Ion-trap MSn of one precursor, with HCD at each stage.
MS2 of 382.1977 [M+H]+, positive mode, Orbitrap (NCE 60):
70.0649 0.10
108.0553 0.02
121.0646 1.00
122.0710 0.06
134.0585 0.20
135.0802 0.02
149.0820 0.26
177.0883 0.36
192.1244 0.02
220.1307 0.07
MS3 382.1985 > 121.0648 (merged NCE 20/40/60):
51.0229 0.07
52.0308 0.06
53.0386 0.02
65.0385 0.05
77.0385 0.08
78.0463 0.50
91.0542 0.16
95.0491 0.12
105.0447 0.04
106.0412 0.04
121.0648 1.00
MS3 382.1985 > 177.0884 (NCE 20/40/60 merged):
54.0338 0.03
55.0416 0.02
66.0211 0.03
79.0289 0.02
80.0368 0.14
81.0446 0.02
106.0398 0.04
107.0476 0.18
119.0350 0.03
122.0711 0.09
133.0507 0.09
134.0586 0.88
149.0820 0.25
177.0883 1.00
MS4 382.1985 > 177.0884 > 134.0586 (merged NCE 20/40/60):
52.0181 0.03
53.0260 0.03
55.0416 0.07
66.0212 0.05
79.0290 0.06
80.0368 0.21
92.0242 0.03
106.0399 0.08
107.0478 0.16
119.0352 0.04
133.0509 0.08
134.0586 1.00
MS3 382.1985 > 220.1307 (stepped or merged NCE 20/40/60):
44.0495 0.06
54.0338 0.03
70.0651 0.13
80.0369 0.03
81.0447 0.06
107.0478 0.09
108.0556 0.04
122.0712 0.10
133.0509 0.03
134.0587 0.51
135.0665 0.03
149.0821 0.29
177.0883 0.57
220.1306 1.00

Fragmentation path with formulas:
C19H24N7O2+ -(C11H15N7O)-> C8H9O+
C19H24N7O2+ -(C12H15NO2)-> C7H9N6+ -(CH3N2)-> C6H6N4+
C19H24N7O2+ -(C10H10O2)-> C9H14N7+
Question: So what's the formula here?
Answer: C19H23N7O2
Question: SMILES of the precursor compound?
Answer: COc1ccc(CCC(=O)N2CCN(c3ncnc4c3nnn4C)CC2)cc1
